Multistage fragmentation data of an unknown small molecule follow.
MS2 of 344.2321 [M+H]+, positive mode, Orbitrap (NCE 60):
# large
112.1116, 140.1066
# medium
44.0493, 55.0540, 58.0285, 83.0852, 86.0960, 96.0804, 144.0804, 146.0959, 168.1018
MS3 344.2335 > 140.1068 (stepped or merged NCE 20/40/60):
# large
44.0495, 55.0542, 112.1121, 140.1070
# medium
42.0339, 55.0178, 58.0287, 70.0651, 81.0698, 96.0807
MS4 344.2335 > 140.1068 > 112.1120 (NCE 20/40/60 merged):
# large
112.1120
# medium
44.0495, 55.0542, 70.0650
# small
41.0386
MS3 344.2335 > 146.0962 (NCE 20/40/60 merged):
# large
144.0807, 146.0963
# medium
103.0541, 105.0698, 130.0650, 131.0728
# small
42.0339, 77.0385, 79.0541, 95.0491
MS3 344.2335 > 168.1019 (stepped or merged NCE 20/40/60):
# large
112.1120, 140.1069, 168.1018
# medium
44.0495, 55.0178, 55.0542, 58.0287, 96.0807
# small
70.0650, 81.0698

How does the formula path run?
C20H30N3O2+ -(C12H16N2O)-> C8H14NO+ -(CO)-> C7H14N+
C20H30N3O2+ -(C10H18N2O2)-> C10H12N+
C20H30N3O2+ -(C11H16N2)-> C9H14NO2+
{"formula": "C20H29N3O2", "smiles": "O=C1CCCCCCN1CC(=O)N1CCCCCC1c1ccncc1"}
